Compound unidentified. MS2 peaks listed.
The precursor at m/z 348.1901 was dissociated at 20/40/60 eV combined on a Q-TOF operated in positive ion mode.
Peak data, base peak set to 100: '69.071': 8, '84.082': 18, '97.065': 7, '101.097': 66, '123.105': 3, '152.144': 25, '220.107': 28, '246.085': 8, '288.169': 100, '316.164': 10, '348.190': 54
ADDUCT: [M+H]+
FORMULA: C16H24F3N3O2
NAME: 2-methoxy-3-methyl-1-{3-[3-(trifluoromethyl)-1H-pyrazol-1-yl]piperidin-1-yl}pentan-1-one
SMILES: CCC(C)C(OC)C(=O)N1CCCC(n2ccc(C(F)(F)F)n2)C1
